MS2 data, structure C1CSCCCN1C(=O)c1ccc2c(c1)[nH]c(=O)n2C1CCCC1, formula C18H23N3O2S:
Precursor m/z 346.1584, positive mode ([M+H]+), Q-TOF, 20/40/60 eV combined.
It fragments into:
229.0980,999(C13H13N2O2+)  161.0354,763(C8H5N2O2+)  133.0400,283(C7H5N2O+)  105.0452,106(C6H5N2+)  346.1598,50(C18H24N3O2S+)
CCS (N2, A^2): 189.2
